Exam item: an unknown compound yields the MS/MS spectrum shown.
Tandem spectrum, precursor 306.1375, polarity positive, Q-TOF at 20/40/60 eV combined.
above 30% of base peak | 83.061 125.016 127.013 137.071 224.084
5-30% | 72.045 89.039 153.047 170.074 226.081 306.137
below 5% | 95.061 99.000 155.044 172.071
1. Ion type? [M+H]+
2. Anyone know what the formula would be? C16H20ClN3O
3. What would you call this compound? N-[1-(3-chlorophenyl)propan-2-yl]-3-(4-methyl-1H-pyrazol-1-yl)propanamide
4. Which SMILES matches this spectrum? c1(C)cnn(CCC(=O)NC(C)Cc2cccc(Cl)c2)c1
